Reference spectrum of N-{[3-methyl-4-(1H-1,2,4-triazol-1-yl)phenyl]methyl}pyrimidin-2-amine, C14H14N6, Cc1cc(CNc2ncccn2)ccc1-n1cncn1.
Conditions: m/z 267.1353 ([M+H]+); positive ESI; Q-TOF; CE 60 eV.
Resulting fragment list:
peak_mz, I(rel)
117.0574, 87
116.0498, 17
108.0560, 5
102.0341, 7
91.0541, 100
90.0463, 8
89.0385, 10
81.0444, 3
79.0284, 6
78.0461, 4
77.0383, 2
65.0383, 7
CCS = 163.8
